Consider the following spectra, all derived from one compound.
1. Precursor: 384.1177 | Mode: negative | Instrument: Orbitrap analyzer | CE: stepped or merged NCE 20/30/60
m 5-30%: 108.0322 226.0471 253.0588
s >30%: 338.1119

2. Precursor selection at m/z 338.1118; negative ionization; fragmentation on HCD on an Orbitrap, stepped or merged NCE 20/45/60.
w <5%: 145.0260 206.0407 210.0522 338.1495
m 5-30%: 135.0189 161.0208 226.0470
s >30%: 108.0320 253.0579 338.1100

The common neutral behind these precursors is 339.1195 from 384.1177 as [M+HCOO]-, 339.1191 from 338.1118 as [M-H]-.
Which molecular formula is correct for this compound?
C16H16F3N3O2
Which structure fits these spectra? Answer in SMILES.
CC(N)CC(=O)Nc1ccc(Oc2ccc(C(F)(F)F)cc2)nc1
